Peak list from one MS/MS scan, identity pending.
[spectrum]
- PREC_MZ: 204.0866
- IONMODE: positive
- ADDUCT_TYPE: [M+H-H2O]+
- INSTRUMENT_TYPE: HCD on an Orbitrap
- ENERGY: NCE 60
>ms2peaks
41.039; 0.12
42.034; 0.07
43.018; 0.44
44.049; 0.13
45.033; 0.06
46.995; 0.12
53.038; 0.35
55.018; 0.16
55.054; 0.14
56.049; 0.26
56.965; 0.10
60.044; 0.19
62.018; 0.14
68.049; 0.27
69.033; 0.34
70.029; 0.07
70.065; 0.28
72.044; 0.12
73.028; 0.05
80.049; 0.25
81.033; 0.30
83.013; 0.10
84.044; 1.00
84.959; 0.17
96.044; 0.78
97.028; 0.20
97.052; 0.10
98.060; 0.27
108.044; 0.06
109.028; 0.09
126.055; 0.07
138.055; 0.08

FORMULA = C8H15NO6
SMILES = CC(=O)NC1C(O)OC(CO)C(O)C1O
